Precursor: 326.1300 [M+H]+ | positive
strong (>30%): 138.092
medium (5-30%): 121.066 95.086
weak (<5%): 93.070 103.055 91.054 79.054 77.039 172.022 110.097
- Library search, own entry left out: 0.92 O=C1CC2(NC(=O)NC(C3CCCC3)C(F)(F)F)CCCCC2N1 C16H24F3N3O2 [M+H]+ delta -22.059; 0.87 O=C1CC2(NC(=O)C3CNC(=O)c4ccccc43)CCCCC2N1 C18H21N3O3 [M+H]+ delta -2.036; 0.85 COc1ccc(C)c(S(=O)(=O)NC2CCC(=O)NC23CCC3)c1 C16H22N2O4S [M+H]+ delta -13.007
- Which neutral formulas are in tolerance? C9H18F2N7O2P (-0.1 ppm), C10H18ClF2N7O (-0.7 ppm), C12H22Cl2FN5 (-2.8 ppm), C15H17F2N3O3 (-3.3 ppm); 45 CHNOPSFCl formulas within 10 ppm
- Molecular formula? C15H17F2N3O3
- Assign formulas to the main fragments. 95.086 C7H11+, 93.070 C7H9+
- Functional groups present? amide; lactam; pyridine
- Structure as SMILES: O=C1CC2(NC(=O)c3ccc(OC(F)F)nc3)CCCCC2N1
- Name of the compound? rac-N-[(3aR,7aS)-2-oxo-octahydro-1H-indol-3a-yl]-6-(difluoromethoxy)pyridine-3-carboxamide
- Instrument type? Bruker timsTOF Pro 2
- CE: 40 eV
- CCS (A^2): 179.7
